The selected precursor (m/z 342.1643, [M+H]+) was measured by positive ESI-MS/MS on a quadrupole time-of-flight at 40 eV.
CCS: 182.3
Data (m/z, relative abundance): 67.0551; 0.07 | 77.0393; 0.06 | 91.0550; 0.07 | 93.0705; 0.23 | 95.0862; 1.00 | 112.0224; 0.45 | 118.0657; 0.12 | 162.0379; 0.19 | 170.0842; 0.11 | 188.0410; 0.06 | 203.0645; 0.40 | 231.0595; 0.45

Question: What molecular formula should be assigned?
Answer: C19H23N3OS
Question: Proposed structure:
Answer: c1cc(NCc2nc(C)cs2)cc(C(=O)NC(C2CC2)C2CC2)c1
Question: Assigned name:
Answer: N-(dicyclopropylmethyl)-3-{[(4-methyl-1,3-thiazol-2-yl)methyl]amino}benzamide
